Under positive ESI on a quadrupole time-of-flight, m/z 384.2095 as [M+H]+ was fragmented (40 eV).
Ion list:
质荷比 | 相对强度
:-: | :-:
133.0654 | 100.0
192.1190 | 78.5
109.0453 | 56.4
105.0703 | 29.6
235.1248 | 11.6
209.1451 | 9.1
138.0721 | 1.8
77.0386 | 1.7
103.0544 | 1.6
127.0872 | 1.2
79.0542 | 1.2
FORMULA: C22H26FN3O2
SMILES: O=C(NC1CCN(Cc2ccccc2F)CC1)NC1CCOc2ccccc21
